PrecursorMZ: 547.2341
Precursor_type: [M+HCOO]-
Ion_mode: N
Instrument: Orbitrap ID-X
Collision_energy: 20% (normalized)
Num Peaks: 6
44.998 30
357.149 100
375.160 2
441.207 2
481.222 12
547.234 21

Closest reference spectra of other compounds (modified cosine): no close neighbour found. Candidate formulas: C27H31ClN8 (-0.2 ppm), C32H38OS2 (-1.0 ppm), C28H35FO7 (-1.6 ppm); 123 CHNOPSFCl formulas within 5 ppm. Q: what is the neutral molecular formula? C28H35FO7. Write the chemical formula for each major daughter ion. 481.222 C28H33O7-; 44.998 CHO2-. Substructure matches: ester; ketone; alcohol; steroid-type tetracycle. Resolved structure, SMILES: C1C(O)C2(F)C(CCC3=CC(=O)C=CC32C)C2CC3OC4(CCCC4)OC3(C(=O)COC(C)=O)C12C. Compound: amcinonide.
